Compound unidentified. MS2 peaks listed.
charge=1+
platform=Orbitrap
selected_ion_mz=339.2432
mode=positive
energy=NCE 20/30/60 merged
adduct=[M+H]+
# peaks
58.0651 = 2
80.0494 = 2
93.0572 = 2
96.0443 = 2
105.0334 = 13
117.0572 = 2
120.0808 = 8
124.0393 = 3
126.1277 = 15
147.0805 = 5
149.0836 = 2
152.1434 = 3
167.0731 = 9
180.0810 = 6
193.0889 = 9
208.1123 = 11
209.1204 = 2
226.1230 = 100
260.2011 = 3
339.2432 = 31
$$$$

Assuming [M+H]+, what neutral mass results? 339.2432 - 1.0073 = 338.2359 Da.
The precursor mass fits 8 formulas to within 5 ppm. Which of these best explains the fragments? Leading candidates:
C22H30N2O +0.3 ppm, 99%
C14H32ClFN6 -0.5 ppm, 61%
C12H28F2N8O +1.5 ppm, 69%
C19H31FN2O2 -3.1 ppm, 31%
Looks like C22H30N2O is the answer: fragments fit, +0.3 ppm, RDBE 9.
Peak-by-peak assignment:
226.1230 C15H16NO+, loss of C7H15N
208.1123 C15H14N+, loss of C7H17NO
193.0889 C14H11N+, loss of C8H20NO
126.1277 C8H16N+, loss of C14H15NO
105.0334 C7H5O+, loss of C15H26N2
Here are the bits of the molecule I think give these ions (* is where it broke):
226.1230 *CCCC(O)(c1ccccc1)c1ccccn1
208.1123 *CCCC(*)(c1ccccc1)c1ccccn1
193.0889 *CCC(*)(c1ccccc1)c1ccccn1
126.1277 *CN1C(C)CCCC1C
Compound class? Benzene and substituted derivatives / Phenylbutylamines
Identification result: Pirmenol (C22H30N2O) with SMILES CC1CCCC(C)N1CCCC(O)(c1ccccc1)c1ccccn1.
